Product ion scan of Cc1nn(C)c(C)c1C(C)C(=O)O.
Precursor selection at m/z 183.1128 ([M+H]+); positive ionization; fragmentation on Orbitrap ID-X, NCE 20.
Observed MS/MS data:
>30%: 137.1071,183.1127
5-30%: 127.0499
<5%: 109.0756
